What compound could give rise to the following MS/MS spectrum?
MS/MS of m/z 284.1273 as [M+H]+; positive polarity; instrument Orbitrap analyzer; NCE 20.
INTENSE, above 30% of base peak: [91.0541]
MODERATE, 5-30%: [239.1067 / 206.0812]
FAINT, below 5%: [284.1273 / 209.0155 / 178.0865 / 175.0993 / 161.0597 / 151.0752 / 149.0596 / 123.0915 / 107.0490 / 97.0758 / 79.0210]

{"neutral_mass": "283.1208", "fragments": "206.0812 C11H12NO3+; 149.0596 C9H9O2+; 91.0541 C7H7+", "neutral_losses": "C6H6 (benzene) to 206.0812", "diagnostic_ions": "91.0541 = benzyl/tropylium", "formula": "C17H17NO3", "rdbe": "10", "groups": "amide, benzene ring", "smiles": "c1ccc2c(c1)OC(C)C(C(=O)NCc1ccccc1)O2"}
